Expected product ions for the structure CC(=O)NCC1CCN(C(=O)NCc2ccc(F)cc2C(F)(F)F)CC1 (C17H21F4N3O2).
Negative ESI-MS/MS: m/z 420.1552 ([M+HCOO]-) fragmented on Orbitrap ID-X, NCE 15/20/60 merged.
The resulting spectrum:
44.9977; 100
374.1498; 11 <C17H20F4N3O2->
155.1184; 10 <C8H15N2O->
